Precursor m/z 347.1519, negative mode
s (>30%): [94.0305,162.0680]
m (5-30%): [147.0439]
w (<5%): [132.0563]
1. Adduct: [M-H]-
2. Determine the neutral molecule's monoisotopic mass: 348.1586
3. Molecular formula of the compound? C20H20N4O2
4. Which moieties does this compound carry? amide, benzene ring, pyridine, pyrazole
5. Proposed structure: c1(Oc2cc(C(=O)Nc3[nH]nc(C4CC4)c3C)ccc2C)ccncc1
6. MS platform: Bruker timsTOF Pro 2
7. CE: 60 eV
8. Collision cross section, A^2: 196.5
